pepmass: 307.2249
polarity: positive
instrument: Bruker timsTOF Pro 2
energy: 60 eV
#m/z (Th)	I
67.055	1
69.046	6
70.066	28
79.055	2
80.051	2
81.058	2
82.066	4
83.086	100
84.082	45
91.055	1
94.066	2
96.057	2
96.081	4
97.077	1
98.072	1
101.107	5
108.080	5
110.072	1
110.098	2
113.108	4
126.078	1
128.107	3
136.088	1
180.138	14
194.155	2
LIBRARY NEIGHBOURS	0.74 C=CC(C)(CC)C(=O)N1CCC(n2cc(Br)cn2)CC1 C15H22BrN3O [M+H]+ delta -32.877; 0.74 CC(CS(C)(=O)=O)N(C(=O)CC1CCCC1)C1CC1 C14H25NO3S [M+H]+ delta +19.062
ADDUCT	[M+H]+
NEUTRAL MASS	306.2168
CANDIDATE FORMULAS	C15H26N6O (+2.7 ppm), C17H32F2S (-5.4 ppm), C19H30O3 (-6.1 ppm), C17H35ClS (+9.2 ppm); 13 CHNOPSFCl formulas within 10 ppm
FORMULA	C15H26N6O
FRAGMENTS	180.138 C11H18NO+; 113.108 C6H13N2+; 108.080 C7H10N+; 101.107 C5H13N2+; 84.082 C5H10N+; 83.086 C6H11+; 82.066 C5H8N+; 70.066 C4H8N+
DIAGNOSTIC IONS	84.082 = tetrahydropyridinium (piperidine type)
SMILES	Cn1nnc(CN2CCC(NC(=O)C3CCCCC3)CC2)n1
